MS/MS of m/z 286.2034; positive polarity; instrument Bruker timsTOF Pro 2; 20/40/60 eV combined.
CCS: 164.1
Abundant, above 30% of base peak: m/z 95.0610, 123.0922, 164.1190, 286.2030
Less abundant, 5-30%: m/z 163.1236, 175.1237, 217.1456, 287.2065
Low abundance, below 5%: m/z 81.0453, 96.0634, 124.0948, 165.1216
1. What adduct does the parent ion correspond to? [M+H]+
2. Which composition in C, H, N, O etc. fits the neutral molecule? C16H23N5
3. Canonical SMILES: Cn1nccc1CN1CCCC1c1nc2c([nH]1)CCCC2
